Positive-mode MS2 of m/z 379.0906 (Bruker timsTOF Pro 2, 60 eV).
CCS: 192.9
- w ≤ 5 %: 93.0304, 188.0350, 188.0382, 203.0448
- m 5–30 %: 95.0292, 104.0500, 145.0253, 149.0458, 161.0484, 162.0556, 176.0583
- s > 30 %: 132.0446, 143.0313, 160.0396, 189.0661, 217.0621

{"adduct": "[M+H]+", "neutral_mass": "378.0827", "precursor_ion": "C18H14F3N2O4+", "fragments": "189.0661 C10H9N2O2+; 160.0396 C9H6NO2+; 132.0446 C8H6NO+", "formula": "C18H13F3N2O4", "rdbe": "12", "name": "N-(2-methyl-1,3-dioxo-2,3-dihydro-1H-isoindol-5-yl)-2-[4-(trifluoromethyl)phenoxy]acetamide", "smiles": "CN1C(=O)c2ccc(NC(=O)COc3ccc(C(F)(F)F)cc3)cc2C1=O"}
